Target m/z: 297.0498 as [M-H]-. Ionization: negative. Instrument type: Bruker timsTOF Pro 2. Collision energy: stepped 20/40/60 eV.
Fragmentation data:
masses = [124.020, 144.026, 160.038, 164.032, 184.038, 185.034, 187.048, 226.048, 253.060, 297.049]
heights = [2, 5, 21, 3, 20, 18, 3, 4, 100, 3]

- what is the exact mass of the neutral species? 298.0565
- Give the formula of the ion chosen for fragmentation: C13H8F3N2O3-
- Which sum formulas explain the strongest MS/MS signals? 253.060 C12H8F3N2O-
- Which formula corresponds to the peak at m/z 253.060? C12H8F3N2O-
- Losses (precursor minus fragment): CO2 (carbon dioxide) to 253.060
- Neutral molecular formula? C13H9F3N2O3
- Equivalents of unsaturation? 9
- Please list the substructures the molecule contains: carboxylic acid; benzene ring; trifluoromethyl
- Compound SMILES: Cc1cc(=O)c(C(=O)O)nn1-c1cccc(C(F)(F)F)c1
